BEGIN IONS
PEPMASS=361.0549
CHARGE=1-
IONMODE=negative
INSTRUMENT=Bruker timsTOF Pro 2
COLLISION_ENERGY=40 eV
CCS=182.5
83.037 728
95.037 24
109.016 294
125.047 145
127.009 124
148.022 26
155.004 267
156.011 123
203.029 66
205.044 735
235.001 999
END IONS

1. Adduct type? [M-H]-
2. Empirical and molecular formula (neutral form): C14H14N6O2S2
3. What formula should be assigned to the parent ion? C14H13N6O2S2-
4. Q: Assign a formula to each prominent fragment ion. 235.001 C10H7N2OS2-, 205.044 C10H9N2OS-, 203.029 C10H7N2OS-, 155.004 C4H3N4OS-, 127.009 C3H3N4S-, 125.047 C4H5N4O-, 109.016 C3HN4O-, 83.037 C2H3N4-
5. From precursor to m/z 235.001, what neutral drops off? C4H6N4O
6. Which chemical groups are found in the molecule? amide, thioether, thiophene, pyrimidine
7. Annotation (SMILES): O=C(CSCc1nc2sc3c(c2c(=O)[nH]1)CCC3)Nc1nnc[nH]1
